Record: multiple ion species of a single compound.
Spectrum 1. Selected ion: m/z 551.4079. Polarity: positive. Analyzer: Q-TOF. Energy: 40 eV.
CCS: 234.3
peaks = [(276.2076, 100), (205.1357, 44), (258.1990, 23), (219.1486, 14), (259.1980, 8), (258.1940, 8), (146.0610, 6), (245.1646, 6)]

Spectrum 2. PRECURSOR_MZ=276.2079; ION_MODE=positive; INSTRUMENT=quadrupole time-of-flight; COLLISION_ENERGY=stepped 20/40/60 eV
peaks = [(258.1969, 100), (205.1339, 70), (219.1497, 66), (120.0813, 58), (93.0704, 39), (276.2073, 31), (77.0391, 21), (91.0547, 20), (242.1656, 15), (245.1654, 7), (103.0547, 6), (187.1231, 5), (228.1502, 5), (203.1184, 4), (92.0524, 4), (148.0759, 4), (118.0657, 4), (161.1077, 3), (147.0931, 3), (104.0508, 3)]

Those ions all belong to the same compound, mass 275.2003 from 551.4079 as [2M+H]+; 275.2006 from 276.2079 as [M+H]+.
{"formula": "C16H25N3O", "fragments": "from the [M+H]+ precursor, 258.1969 C16H24N3+; 219.1497 C13H19N2O+; 205.1339 C12H17N2O+; 120.0813 C8H10N+; 93.0704 C7H9+", "smiles": "CC(C)c1cccc(C(=O)N2CC(C)N(C)C(C)C2)n1"}
